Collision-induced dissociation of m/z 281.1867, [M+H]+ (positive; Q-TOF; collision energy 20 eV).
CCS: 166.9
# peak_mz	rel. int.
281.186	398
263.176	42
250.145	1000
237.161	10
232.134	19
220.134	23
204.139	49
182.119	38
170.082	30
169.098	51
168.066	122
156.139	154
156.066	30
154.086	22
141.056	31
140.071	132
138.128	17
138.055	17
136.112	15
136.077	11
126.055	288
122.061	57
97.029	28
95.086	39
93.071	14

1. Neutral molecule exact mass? 280.1787
2. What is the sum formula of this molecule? C15H24N2O3
3. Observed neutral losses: CH5N (methylamine) to 250.145
4. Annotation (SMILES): CNC(=O)C1(C(=O)N2CCOCC(C3CCC3)C2)CC1
5. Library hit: 1-(6-cyclobutyl-1,4-oxazepane-4-carbonyl)-N-methylcyclopropane-1-carboxamide
